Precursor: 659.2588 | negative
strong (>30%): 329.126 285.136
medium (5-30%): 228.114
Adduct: [2M-H]-
Formula: C16H18N4O4
Precursor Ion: C32H35N8O8-
Name: 2-{[4-(1,3,5-trimethyl-1H-pyrazole-4-amido)phenyl]formamido}acetic acid
Smiles: Cc1nn(C)c(C)c1C(=O)Nc1ccc(C(=O)NCC(=O)O)cc1
Instrument: Bruker timsTOF Pro 2
Collision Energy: 20/40/60 eV combined
Ccs: 252.5
